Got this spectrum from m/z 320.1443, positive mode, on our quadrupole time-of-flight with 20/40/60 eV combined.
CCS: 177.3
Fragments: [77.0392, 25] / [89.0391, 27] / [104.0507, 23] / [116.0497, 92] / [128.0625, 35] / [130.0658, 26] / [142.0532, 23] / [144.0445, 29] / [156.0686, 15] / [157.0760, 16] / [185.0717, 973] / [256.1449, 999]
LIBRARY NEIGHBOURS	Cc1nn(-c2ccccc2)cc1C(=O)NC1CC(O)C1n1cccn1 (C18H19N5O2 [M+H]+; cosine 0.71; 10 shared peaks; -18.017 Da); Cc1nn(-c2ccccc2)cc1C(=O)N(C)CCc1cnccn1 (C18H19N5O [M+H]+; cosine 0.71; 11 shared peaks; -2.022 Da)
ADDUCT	[M+H]+
NEUTRAL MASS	319.1354
FORMULA	C16H21N3O2S
FRAGMENTS	256.1449 C15H18N3O+; 185.0717 C11H9N2O+
DIAGNOSTIC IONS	77.0392 = phenyl
SMILES	O=S(C)CC(C)N(C)C(=O)c1cn(-c2ccccc2)nc1C
